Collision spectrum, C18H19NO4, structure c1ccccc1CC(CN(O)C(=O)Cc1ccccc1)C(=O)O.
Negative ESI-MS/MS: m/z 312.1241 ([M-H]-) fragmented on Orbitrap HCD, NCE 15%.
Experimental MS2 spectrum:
91.0550 | 44 C7H7- / 135.0448 | 72 C8H7O2- / 150.0558 | 9 C8H8NO2- / 161.0606 | 17 C10H9O2- / 194.0817 | 100 C10H12NO3- / 312.1234 | 36 C18H18NO4-
